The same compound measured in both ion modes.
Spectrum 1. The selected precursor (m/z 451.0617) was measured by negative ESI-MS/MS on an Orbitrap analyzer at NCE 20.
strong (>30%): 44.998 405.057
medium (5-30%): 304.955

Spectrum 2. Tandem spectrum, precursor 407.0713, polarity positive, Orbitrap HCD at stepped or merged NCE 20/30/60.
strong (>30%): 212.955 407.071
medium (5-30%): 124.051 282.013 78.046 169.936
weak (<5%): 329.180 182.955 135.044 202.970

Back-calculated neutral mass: 406.0635 from 451.0617 as [M+HCOO]-, 406.0640 from 407.0713 as [M+H]+.
1. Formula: C17H19BrN4O3
2. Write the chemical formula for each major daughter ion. from the [M+H]+ precursor, 282.013 C12H13BrNO2+; 212.955 C8H6BrO2+; 135.044 C8H7O2+; 78.046 C6H6+
3. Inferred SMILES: COc1ccc(Br)c(C(=O)N2CCC(n3cc(NC(C)=O)cn3)C2)c1
